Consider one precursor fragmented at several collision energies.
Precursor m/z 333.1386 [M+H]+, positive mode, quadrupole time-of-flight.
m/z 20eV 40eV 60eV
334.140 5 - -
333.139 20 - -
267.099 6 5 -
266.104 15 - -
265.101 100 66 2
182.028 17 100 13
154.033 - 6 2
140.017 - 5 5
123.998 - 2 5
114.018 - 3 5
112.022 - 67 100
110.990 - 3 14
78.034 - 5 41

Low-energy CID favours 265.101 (C13H17N2O2S+), whereas high-energy CID favours 112.022 (C5H6NS+).
Main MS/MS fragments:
265.101 C13H17N2O2S+; 182.028 C8H8NO2S+; 112.022 C5H6NS+; 110.990 C5H3OS+; 78.034 C5H4N+
Give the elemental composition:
C16H20N4O2S
What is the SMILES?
CC(=O)NCc1ccc(C(=O)N2CCCC2Cn2cccn2)s1
